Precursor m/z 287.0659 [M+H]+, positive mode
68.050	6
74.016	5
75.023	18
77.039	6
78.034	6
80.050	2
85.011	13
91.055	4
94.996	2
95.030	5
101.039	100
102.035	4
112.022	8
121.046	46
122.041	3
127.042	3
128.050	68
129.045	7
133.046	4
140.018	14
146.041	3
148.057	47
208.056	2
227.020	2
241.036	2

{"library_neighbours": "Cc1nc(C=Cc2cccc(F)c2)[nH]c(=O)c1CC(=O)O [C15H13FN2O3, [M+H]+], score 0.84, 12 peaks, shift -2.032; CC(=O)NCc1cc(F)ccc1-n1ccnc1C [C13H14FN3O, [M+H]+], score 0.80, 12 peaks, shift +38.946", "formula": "C15H11FN2OS", "precursor_ion": "C15H12FN2OS+", "diagnostic_ions": "91.055 = benzyl/tropylium, 77.039 = phenyl", "groups": "benzene ring; thiophene; pyrimidine; aryl fluoride", "smiles": "Cc1csc2[nH]c(C=Cc3cccc(F)c3)nc(=O)c12", "instrument": "Bruker timsTOF Pro 2", "collision_energy": "60 eV", "ccs": "167.0"}
